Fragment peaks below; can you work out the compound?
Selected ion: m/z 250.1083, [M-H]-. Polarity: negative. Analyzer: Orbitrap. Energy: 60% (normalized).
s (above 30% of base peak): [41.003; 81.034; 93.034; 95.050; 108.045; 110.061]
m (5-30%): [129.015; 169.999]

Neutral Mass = 251.1158
Precursor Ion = C13H16NO4-
Fragments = 110.061 C6H8NO-; 108.045 C6H6NO-; 95.050 C6H7O-; 81.034 C5H5O-; 41.003 C2HO-
Formula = C13H17NO4
Rdbe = 6
Groups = carboxylic acid, amide, piperidine, furan
Smiles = Cc1cc(C)c(C(=O)N2CCCCC2C(=O)O)o1
